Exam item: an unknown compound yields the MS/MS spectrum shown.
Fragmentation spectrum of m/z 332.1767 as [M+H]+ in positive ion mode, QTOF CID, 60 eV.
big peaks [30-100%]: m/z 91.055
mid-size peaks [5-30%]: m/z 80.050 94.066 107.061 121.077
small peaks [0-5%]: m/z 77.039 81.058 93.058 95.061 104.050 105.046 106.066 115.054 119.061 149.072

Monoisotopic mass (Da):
331.1685
What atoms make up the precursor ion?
C21H22N3O+
Composition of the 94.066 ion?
C6H8N+
How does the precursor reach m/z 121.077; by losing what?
C14H13NO
MolecularFormula:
C21H21N3O
Tentative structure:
Cn1cc(C2CC2C(=O)N(Cc2ccccc2)c2ccccc2)cn1
